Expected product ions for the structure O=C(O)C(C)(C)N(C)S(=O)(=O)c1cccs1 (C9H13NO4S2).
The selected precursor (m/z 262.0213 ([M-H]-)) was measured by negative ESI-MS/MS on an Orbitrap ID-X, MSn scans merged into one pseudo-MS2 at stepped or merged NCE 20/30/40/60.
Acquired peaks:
Strong: [64.9701 [HO2S-] 82.9959 [C4H3S-] 146.9574 [C4H3O2S2-] 175.9842 [C5H6NO2S2-]]
Medium: [56.9803 63.9623 [O2S-] 91.9812 [CH2NO2S-] 96.9991 262.0206 [C9H12NO4S2-]]
